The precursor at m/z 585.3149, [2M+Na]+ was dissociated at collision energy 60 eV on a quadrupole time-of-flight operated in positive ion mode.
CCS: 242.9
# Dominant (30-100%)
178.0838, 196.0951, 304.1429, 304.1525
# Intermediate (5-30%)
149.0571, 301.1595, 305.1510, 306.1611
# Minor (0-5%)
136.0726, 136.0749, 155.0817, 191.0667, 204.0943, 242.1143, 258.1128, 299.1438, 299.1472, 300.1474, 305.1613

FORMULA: C15H23NO4
RDBE: 5
SMILES: C1C=CCC(C(=O)N(CCC(=O)O)C2CCOCC2)C1
